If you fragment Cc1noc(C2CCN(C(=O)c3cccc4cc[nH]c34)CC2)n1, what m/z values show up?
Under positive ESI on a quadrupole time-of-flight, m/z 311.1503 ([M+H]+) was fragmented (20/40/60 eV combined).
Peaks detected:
{89.039, 0.07}
{116.050, 0.58} <C8H6N+>
{144.045, 1.00} <C9H6NO+>
{311.151, 0.03} <C17H19N4O2+>
